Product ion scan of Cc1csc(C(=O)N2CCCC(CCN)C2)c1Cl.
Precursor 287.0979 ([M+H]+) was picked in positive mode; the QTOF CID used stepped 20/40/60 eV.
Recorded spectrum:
S (>30%) at m/z 158.9670 [C6H4ClOS+], 287.0984 [C13H20ClN2OS+].
M (5-30%) at m/z 87.0002, 112.1126 [C7H14N+], 130.9721 [C5H4ClS+], 155.1184 [C8H15N2O+], 270.0718 [C13H17ClNOS+].
Ion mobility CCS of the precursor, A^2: 165.6
